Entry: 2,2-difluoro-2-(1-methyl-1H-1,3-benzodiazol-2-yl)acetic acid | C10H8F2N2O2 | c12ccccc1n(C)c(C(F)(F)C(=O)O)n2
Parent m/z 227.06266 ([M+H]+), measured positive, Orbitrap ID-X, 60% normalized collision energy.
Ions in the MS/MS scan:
181.05673   100 C9H7F2N2+ / 131.05992   94 C8H7N2+ / 92.04903   24 / 177.06545   22 / 166.03326   20 C8H4F2N2+ / 165.04546   19 C8H6FN2O+ / 143.05992   17 C9H7N2+ / 104.04903   15 / 65.03822   14 / 140.03020   9 / 123.03484   9
